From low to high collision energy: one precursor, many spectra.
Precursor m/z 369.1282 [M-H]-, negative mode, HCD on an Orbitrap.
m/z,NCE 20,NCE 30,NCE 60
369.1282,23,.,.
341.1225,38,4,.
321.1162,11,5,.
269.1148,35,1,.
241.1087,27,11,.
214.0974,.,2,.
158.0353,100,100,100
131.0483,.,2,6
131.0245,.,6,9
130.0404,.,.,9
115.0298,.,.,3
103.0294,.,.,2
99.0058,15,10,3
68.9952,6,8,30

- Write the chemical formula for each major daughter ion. 269.1148 C13H13N6O-, 99.0058 C2H2F3O-, 68.9952 CF3-
- Composition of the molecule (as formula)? C15H17F3N6O2
- Putative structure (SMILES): O=C(Nc1ccc(-n2cnnn2)cc1)N1CCCC(OCC(F)(F)F)C1
